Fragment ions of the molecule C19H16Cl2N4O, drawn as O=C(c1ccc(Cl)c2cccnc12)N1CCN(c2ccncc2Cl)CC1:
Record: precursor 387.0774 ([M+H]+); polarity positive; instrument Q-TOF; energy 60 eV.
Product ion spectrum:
HIGH, 30-100%: 162.0111 190.0062
MID, 5-30%: 126.0345 127.0422
CCS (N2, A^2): 190.1
